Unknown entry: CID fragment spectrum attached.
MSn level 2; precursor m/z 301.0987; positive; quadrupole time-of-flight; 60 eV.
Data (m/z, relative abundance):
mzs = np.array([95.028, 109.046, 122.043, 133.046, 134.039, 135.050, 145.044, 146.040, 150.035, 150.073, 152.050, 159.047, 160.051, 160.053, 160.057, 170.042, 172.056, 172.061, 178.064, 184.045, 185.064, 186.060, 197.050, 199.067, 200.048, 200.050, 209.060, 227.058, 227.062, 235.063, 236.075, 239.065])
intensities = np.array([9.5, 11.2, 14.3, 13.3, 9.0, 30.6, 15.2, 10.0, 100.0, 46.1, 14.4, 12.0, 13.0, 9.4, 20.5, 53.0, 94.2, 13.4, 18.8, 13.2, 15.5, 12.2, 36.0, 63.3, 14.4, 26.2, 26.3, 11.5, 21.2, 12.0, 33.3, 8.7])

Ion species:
[M+H]+
Proposed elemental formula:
C16H13FN2O3
Substructures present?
carboxylic acid, amide, benzene ring, pyridine, aryl fluoride
Resolved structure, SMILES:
O=C(O)c1ccc(C(=O)N2CCCc3cc(F)ccc32)cn1
